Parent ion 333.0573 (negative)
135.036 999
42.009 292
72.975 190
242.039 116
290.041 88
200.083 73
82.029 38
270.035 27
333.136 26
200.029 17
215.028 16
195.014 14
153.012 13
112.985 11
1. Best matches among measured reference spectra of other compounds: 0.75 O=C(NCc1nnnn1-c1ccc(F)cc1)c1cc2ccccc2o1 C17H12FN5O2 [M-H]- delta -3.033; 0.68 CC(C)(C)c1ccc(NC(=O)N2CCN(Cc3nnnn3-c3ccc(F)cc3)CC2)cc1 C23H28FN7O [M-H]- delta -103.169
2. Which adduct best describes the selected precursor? [M-H]-
3. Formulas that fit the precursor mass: C13H11FN6O2S (-0.7 ppm), C10H20FO7PS (-1.7 ppm), C7H14Cl2F2N8O (+3.0 ppm); 52 CHNOPSFCl formulas within 5 ppm
4. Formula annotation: C13H11FN6O2S
5. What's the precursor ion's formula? C13H10FN6O2S-
6. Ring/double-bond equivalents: 11
7. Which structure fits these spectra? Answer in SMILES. Cc1cc(NC(=O)CSc2nnnn2-c2ccccc2F)no1
8. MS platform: Orbitrap ID-X
9. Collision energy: NCE 20%
